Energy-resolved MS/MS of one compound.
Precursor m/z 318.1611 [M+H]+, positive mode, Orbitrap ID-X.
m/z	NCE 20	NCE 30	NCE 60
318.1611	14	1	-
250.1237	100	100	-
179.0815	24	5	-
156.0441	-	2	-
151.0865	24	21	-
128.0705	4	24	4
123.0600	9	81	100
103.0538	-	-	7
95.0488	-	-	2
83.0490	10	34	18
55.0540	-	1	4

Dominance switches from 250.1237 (C14H17FNO2+) to 123.0600 (C8H8F+) across the collision energy range.
Determine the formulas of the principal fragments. 250.1237 C14H17FNO2+, 179.0815 C9H11N2O2+, 151.0865 C8H11N2O+, 128.0705 C6H10NO2+, 123.0600 C8H8F+, 83.0490 C5H7O+
Based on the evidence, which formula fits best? C17H20FN3O2
Structure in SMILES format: C1(Cn2cccn2)CCOC1C(=O)NCc1ccc(C)c(F)c1
Compound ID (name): rac-(2R,3R)-N-[(3-fluoro-4-methylphenyl)methyl]-3-[(1H-pyrazol-1-yl)methyl]oxolane-2-carboxamide
